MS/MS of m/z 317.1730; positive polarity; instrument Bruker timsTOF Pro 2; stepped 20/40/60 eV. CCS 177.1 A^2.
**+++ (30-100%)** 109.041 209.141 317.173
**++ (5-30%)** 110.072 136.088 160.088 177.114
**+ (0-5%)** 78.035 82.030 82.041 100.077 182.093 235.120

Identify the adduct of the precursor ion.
[M+H]+
MS2 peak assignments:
235.120 C11H15N4O2+; 209.141 C10H17N4O+; 177.114 C9H13N4+; 160.088 C9H10N3+; 136.088 C7H10N3+; 110.072 C5H8N3+; 109.041 C5H5N2O+; 100.077 C5H10NO+
Which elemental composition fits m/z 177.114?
C9H13N4+
What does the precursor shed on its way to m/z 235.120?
C4H6N2
Elemental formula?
C15H20N6O2
Structural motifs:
amide, methoxy, pyrrolidine, pyrazole
In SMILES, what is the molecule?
COC1CC(c2nc(C3CC3)n[nH]2)N(C(=O)c2cn[nH]c2C)C1
Annotated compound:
3-cyclopropyl-5-[(2S,4R)-4-methoxy-1-(5-methyl-1H-pyrazole-4-carbonyl)pyrrolidin-2-yl]-1H-1,2,4-triazole
